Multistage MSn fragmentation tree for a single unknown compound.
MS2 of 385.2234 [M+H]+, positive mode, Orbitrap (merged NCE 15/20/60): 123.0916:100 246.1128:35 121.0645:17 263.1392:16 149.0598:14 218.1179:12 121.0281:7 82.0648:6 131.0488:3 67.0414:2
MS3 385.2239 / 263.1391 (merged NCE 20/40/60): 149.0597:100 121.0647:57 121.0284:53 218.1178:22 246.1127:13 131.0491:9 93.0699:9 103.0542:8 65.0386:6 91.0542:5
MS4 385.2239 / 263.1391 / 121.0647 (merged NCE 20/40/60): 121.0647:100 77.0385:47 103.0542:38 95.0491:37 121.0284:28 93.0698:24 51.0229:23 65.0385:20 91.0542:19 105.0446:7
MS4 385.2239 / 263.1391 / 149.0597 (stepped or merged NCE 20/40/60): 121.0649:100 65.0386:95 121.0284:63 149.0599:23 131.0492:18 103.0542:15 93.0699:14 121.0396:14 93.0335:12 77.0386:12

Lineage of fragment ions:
C21H29N4O3+, minus C7H10N2 gives C14H19N2O3+, minus C6H10N2O2 gives C8H9O+
C21H29N4O3+, minus C7H10N2 gives C14H19N2O3+, minus C5H10N2O gives C9H9O2+
Composition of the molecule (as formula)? C21H28N4O3. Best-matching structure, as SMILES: CCOc1ccccc1C(=O)N1CCCC1C(=O)NC(C)c1cn(C)nc1C.
